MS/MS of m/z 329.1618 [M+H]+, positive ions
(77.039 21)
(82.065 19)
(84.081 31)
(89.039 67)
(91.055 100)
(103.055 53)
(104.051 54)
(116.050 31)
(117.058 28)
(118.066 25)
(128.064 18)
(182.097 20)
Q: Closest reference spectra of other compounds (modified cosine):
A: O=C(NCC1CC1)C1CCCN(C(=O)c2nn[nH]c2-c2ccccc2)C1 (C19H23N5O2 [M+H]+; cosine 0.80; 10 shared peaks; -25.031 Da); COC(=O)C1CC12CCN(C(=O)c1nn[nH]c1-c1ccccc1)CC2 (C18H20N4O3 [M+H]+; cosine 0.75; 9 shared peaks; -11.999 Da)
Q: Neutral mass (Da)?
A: 328.1535
Q: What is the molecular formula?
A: C17H20N4O3
Q: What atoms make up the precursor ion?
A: C17H21N4O3+
Q: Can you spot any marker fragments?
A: 84.081 = tetrahydropyridinium (piperidine type); 77.039 = phenyl
Q: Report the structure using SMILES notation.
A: C1C(C(=O)OCC)CCCN1C(=O)c1nn[nH]c1-c1ccccc1
Q: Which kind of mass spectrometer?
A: Bruker timsTOF Pro 2
Q: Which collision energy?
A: 60 eV
Q: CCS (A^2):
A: 179.2
